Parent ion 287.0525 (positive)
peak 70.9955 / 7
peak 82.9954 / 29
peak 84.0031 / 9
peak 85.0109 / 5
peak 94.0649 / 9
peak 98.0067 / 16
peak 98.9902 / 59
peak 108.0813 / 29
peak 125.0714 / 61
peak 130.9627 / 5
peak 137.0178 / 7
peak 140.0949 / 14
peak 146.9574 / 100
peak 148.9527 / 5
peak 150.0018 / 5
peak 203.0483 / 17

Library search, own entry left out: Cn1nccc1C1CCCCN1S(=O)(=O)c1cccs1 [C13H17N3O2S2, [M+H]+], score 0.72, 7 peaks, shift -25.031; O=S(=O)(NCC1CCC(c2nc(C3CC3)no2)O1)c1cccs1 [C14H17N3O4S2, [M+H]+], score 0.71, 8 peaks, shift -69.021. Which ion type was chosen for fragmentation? [M+H]+. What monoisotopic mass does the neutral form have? 286.0446. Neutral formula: C11H14N2O3S2. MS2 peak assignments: 203.0483 C7H11N2O3S+, 146.9574 C4H3O2S2+, 125.0714 C6H9N2O+, 108.0813 C7H10N+, 82.9954 C4H3S+. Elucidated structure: CC(C)(C)c1cc(NS(=O)(=O)c2cccs2)no1. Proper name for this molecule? N-(5-tert-butyl-1,2-oxazol-3-yl)thiophene-2-sulfonamide. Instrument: Bruker timsTOF Pro 2. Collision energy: 40 eV. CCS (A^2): 162.9.
